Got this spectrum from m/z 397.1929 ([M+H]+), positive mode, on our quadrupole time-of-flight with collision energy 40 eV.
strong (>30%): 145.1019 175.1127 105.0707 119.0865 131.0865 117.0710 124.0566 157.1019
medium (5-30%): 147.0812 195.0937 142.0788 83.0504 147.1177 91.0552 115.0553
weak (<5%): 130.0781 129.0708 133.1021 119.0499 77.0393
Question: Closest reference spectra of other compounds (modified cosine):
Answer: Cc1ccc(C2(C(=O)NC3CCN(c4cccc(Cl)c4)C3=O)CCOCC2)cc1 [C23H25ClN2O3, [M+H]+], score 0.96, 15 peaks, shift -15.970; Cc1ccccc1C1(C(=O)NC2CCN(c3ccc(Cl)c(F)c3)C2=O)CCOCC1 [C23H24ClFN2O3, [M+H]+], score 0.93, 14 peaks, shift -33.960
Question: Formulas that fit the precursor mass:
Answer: C10H24F4N8O4 (-0.1 ppm), C23H25FN2O3 (+1.8 ppm), C17H30ClFN2O5 (+7.3 ppm), C18H23F3N6O (-7.4 ppm), C13H29ClN8O2S (+8.5 ppm); 90 CHNOPSFCl formulas within 10 ppm
Question: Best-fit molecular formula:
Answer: C23H25FN2O3
Question: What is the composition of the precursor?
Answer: C23H26FN2O3+
Question: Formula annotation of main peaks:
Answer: 195.0937 C10H12FN2O+; 124.0566 C7H7FN+; 83.0504 C5H7O+
Question: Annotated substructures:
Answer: amide; lactam; benzene ring; aryl fluoride
Question: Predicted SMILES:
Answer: Cc1ccc(C2(C(=O)NC3CCN(c4ccccc4F)C3=O)CCOCC2)cc1
